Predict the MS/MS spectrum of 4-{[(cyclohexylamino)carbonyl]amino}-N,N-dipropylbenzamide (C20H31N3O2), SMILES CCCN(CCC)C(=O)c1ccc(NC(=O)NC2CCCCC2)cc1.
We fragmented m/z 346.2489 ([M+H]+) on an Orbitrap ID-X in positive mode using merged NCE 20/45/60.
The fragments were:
Abundant (above 30% of base peak) | 120.044 [C7H6NO+], 146.023 [C8H4NO2+], 346.249 [C20H32N3O2+]
Less abundant (5-30%) | 92.049 [C6H6N+], 245.128 [C14H17N2O2+], 247.144 [C14H19N2O2+]
Low abundance (below 5%) | 163.050 [C8H7N2O2+]
